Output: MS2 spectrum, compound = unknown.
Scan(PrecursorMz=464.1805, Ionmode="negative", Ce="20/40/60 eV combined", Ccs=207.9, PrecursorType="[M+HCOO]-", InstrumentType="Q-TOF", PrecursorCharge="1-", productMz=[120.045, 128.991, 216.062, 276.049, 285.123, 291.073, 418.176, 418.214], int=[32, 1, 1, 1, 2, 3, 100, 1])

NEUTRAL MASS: 419.1821
PRECURSOR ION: C23H25F3N3O4-
FRAGMENTS: 418.176 C22H23F3N3O2-; 120.045 C7H6NO-
NEUTRAL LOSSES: CH2O2 (formic acid from the adduct) to 418.176
FORMULA: C22H24F3N3O2
RDBE: 11
GROUPS: amide, tertiary amine, benzene ring, piperazine, trifluoromethyl
SMILES: O=C(NCCC(=O)N1CCN(Cc2cccc(C(F)(F)F)c2)CC1)c1ccccc1
NAME: N-[3-oxo-3-(4-{[3-(trifluoromethyl)phenyl]methyl}piperazin-1-yl)propyl]benzamide
